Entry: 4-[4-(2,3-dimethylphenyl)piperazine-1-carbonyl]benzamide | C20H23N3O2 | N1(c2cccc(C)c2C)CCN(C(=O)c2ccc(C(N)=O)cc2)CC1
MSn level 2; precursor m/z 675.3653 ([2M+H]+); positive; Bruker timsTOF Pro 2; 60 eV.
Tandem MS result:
S (>30%) at m/z 148.0399, 338.1859.
M (5-30%) at m/z 189.1393, 217.0980.
W (<5%) at m/z 103.0184, 175.1236, 189.1585, 191.0834.
